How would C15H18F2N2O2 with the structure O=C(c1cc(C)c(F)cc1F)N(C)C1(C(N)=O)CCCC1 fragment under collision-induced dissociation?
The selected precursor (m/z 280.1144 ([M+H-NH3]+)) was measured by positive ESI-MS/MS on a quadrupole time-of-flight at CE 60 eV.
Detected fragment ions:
ProductMz	abundance [%]
155.0307	48
127.0358	100
107.0295	19
101.0202	27
77.0387	4
77.0205	2
Collision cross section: 158.3
